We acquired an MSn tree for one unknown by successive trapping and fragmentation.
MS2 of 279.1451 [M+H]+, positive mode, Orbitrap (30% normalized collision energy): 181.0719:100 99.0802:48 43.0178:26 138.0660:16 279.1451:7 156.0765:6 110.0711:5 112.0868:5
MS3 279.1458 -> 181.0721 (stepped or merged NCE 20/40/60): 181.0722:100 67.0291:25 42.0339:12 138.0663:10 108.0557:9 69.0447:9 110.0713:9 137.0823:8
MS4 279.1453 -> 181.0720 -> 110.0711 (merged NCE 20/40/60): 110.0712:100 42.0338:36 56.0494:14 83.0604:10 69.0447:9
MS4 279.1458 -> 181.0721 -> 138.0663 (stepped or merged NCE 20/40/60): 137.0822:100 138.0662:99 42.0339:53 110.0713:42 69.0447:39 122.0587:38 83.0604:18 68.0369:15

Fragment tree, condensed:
C13H19N4O3+ -(C6H10O)-> C7H9N4O2+ -(CHNO)-> C6H8N3O+
Q: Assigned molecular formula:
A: C13H18N4O3
Q: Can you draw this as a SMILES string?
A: n1cn(C)c2c(=O)n(CCCCC(C)=O)c(=O)n(C)c12
Q: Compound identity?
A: pentoxifylline
